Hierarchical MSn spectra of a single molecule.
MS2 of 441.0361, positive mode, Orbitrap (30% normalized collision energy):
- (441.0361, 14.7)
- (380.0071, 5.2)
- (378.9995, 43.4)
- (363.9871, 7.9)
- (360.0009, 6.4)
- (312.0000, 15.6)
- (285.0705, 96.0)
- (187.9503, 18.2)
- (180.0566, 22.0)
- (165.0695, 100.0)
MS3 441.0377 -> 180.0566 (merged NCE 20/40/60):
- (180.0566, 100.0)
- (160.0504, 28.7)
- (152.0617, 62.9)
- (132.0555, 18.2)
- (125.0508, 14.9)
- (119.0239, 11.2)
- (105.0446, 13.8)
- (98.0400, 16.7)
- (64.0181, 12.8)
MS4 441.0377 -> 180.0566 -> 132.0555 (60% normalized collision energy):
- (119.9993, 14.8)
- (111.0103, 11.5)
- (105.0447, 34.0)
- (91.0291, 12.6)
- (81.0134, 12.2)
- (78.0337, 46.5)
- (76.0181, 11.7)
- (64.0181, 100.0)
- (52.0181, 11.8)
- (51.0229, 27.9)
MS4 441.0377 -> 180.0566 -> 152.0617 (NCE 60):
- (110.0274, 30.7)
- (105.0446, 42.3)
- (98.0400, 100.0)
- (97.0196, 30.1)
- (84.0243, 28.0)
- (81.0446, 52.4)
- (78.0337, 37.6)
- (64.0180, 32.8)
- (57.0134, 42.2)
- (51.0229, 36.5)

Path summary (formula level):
C17H16BrF2N4O3+ -(C9H9BrFNO2)-> C8H7FN3O+ -(CHFO)-> C7H6N3+
C17H16BrF2N4O3+ -(C9H9BrFNO2)-> C8H7FN3O+ -(CO)-> C7H7FN3+
Note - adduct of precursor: [M+H]+. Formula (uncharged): C17H15BrF2N4O3. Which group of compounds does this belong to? Benzoic acids and derivatives. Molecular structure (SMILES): Cn1cnc2c(F)c(Nc3ccc(Br)cc3F)c(C(=O)NOCCO)cc21. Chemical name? Binimetinib.
